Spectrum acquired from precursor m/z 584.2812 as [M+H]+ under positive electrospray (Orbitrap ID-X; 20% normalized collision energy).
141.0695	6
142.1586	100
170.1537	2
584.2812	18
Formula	C33H43Cl2N3O2
Precursor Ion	C33H44Cl2N3O2+
Smiles	CC(C)CN(CC(=O)N1CCN(CC(OCc2ccc3ccccc3c2)c2ccc(Cl)cc2Cl)CC1)CC(C)C
